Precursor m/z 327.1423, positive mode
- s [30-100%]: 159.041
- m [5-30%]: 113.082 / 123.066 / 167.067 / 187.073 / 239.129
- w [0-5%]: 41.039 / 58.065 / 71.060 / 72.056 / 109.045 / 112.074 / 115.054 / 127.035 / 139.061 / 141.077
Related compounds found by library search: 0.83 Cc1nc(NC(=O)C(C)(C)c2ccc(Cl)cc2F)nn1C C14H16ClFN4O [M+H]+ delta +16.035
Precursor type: [M+H]+
Provide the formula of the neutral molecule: C15H17F3N4O
Precursor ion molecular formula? C15H18F3N4O+
Which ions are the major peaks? 239.129 C14H15N4+; 187.073 C10H10F3+; 113.082 C4H9N4+
Give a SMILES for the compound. Cc1nc(NC(=O)C(C)(C)c2cccc(C(F)(F)F)c2)nn1C
MS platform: Orbitrap ID-X
Collision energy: NCE 60%
